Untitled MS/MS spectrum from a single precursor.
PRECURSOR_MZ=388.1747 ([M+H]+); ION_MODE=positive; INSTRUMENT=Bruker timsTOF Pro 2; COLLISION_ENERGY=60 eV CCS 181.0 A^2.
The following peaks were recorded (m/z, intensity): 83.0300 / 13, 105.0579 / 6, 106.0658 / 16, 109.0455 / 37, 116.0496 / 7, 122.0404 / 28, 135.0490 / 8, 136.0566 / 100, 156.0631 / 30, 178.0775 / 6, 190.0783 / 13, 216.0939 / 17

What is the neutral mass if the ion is [M+H]+? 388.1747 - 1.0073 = 387.1674 Da.
How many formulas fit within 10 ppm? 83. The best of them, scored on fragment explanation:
C20H20F3N5 +0.9 ppm, 100%
C22H26FNO2S +1.5 ppm, 100%
C17H21F4N5O -2.1 ppm, 100%
Equal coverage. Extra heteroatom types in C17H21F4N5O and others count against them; C20H20F3N5 stands (+0.9 ppm, RDBE 12).
Assign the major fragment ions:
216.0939 C12H11FN3+, loss of C8H10F2N2
156.0631 C8H8F2N+, loss of C12H13FN4
136.0566 C8H7FN+, loss of C12H14F2N4
122.0404 C7H5FN+, loss of C13H16F2N4
109.0455 C7H6F+, loss of C13H15F2N5; fluorobenzyl
Hence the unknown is C(C)(NC1CCc2nnc(-c3ccc(F)cc3)n2C1)c1ccc(C(F)F)nc1, corresponding to C20H20F3N5.
